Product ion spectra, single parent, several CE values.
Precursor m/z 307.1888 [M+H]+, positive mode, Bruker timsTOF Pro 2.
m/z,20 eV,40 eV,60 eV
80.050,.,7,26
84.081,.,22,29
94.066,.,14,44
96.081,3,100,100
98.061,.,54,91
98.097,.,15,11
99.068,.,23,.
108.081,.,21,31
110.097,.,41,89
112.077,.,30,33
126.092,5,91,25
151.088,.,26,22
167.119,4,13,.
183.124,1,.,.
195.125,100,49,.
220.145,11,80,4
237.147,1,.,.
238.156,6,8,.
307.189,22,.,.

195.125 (C9H15N4O+) rules the low-energy spectrum, and 96.081 (C6H10N+) rules the high-energy one.
Proposed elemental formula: C14H22N6O2
Give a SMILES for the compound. CCCc1nc(CN2CCCC(O)(Cn3ccnn3)C2)no1
Compound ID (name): 1-[(5-propyl-1,2,4-oxadiazol-3-yl)methyl]-3-[(1H-1,2,3-triazol-1-yl)methyl]piperidin-3-ol
